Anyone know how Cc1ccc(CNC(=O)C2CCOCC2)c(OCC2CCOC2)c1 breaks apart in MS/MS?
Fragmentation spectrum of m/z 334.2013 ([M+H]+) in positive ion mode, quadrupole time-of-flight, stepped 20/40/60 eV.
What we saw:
moderate (5–30 %) | 79.055 [C6H7+] 83.050 [C5H7O+] 85.065 [C5H9O+] 91.055 [C7H7+] 105.070 [C8H9+] 129.070 [C10H9+] 131.086 [C10H11+] 133.101 [C10H13+] 146.073 [C10H10O+] 149.096 [C10H13O+] 157.065 [C11H9O+] 159.081 [C11H11O+] 159.117 [C12H15+] 175.112 [C12H15O+] 334.202 [C19H28NO4+]
intense (> 30 %) | 135.081 [C9H11O+] 161.096 [C11H13O+] 172.088 [C12H12O+] 187.112 [C13H15O+] 205.123 [C13H17O2+]
Ion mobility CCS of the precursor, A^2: 179.3
